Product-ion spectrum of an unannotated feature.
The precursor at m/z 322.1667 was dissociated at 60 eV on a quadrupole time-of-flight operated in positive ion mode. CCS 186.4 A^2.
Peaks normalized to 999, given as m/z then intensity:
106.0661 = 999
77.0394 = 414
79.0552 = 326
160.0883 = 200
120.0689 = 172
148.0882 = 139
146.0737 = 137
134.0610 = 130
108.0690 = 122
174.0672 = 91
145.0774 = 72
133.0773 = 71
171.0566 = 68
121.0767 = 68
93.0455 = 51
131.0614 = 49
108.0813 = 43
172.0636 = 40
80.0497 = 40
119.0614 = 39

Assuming [M+H]+, subtracting the adduct gives 322.1667 - 1.0073 = 321.1594 Da for the neutral.
Tolerance 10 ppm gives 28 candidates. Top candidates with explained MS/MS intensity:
C18H19N5O +1.4 ppm, 100%
C15H20FN5O2 -2.1 ppm, 100%
C16H24N3O2P -3.7 ppm, 100%
C15H23N5OS -9.1 ppm, 100%
Equal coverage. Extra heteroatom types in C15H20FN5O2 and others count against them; C18H19N5O stands (+1.4 ppm, RDBE 12).
Fragments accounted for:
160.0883 C9H10N3+, loss of C9H10N2O
134.0610 C8H8NO+, loss of C10H12N4
133.0773 C8H9N2+, loss of C10H11N3O
121.0767 C7H9N2+, loss of C11H11N3O
120.0689 C7H8N2+, loss of C11H12N3O
108.0690 C6H8N2+, loss of C12H12N3O
106.0661 C7H8N+, loss of C11H12N4O
93.0455 C5H5N2+, loss of C13H15N3O
77.0394 C6H5+, loss of C12H15N5O
The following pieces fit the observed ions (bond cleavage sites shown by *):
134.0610 *C(=O)c1ccc(C)nc1C
106.0661 *c1ccc(C)nc1C
93.0455 *n1nc(C)cc1C
These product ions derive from Cc1ccc(C(=O)Nc2ccc(-n3nc(C)cc3C)nc2)c(C)n1, molecular formula C18H19N5O.
